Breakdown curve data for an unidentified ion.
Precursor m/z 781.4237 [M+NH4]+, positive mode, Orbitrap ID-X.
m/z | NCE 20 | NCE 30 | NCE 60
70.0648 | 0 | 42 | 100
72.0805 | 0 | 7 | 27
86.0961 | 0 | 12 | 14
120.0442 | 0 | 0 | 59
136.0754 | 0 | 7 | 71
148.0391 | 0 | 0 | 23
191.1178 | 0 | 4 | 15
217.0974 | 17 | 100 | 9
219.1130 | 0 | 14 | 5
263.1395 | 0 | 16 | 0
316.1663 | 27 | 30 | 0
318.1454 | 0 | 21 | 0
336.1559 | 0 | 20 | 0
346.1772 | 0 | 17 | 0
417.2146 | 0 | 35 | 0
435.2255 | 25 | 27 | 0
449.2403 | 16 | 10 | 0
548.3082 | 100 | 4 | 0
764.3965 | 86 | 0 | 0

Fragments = 764.3965 C39H54N7O9+; 136.0754 C8H10NO+; 86.0961 C5H12N+; 72.0805 C4H10N+; 70.0648 C4H8N+
Formula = C39H53N7O9
Class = Carboxylic acids and derivatives / Amino acids, peptides, and analogues
Smiles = C(C)(O)C1NC(=O)C(C(C)CC)NC(=O)C2CCCN2C(=O)C(C(C)C)NC(=O)c2ccccc2NC(=O)C(Cc2ccc(O)cc2)NC(=O)C(C)NC1=O
